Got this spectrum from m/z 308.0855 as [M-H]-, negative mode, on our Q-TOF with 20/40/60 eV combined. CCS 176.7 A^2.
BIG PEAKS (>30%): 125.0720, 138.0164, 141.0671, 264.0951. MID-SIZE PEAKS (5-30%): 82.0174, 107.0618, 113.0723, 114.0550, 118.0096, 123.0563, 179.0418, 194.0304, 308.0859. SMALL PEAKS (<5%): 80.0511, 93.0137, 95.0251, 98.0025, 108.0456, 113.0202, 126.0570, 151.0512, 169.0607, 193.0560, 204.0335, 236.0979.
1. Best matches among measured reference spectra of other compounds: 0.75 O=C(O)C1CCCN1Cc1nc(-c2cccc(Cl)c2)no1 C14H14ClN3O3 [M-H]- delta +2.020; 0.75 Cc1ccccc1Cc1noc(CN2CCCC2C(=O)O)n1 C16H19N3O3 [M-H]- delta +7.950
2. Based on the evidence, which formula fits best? C14H13F2N3O3
3. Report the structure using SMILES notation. O=C(O)C1CCCN1Cc1nc(-c2ccc(F)c(F)c2)no1
4. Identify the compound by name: (2R)-1-{[3-(3,4-difluorophenyl)-1,2,4-oxadiazol-5-yl]methyl}pyrrolidine-2-carboxylic acid
